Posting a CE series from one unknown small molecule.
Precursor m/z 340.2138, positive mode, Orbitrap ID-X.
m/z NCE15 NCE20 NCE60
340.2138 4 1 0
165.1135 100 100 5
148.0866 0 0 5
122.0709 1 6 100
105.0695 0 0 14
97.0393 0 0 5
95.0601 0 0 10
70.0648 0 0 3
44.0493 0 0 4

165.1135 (C8H13N4+) dominates at low energy and 122.0709 (C6H8N3+) at high energy.
Adduct	[M+H]+
Fragments	165.1135 C8H13N4+; 122.0709 C6H8N3+; 105.0695 C8H9+
Formula	C19H25N5O
Smiles	Cc1ccccc1CC(C)NC(=O)N1CCN(c2cnccn2)CC1
